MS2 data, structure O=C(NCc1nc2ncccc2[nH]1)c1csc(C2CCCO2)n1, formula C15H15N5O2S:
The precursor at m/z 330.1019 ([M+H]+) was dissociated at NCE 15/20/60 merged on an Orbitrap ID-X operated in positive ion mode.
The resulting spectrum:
Large: m/z 330.1018 [C15H16N5O2S+]	132.0553 [C7H6N3+]	71.0488 [C4H7O+]
Medium: m/z 200.0375	105.0443
Small: m/z 78.0334	199.0534 [C8H11N2O2S+]
